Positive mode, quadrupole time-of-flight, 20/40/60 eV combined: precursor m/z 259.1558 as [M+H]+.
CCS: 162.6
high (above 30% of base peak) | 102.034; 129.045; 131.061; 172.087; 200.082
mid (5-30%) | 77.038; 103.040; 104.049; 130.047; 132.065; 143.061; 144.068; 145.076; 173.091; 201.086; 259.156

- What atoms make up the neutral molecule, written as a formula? C14H18N4O
- Structure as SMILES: c1cccc2ncc(N(C)CC(=O)NC(C)C)nc12
